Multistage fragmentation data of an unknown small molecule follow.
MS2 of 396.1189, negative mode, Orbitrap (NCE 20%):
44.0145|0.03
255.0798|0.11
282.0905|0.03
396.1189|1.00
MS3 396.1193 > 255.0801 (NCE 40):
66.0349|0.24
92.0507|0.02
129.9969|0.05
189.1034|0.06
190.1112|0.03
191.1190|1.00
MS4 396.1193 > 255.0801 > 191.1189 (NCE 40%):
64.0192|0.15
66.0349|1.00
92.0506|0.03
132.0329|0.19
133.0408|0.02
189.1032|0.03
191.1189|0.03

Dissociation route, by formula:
C18H20F2N3O3S- -(C7H5F2N)-> C11H15N2O3S- -(O2S)-> C11H15N2O-
What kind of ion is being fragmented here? [M-H]-. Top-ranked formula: C18H21F2N3O3S. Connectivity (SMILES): CC(C)CN1CCn2cc(S(=O)(=O)NCc3ccc(F)cc3F)cc2C1=O.
